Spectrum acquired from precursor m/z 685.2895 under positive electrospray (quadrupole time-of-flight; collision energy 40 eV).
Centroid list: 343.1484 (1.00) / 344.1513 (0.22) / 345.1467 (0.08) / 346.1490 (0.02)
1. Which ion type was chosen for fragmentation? [2M+H]+
2. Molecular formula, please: C19H22N2O2S
